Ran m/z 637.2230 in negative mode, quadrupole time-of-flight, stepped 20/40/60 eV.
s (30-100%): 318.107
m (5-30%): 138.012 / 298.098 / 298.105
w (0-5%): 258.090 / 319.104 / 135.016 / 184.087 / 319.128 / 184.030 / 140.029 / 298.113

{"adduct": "[2M-H]-", "formula": "C13H16F3N3O3", "smiles": "O=C(NC1CC(O)C12CCOCC2)c1nc[nH]c1C(F)(F)F"}
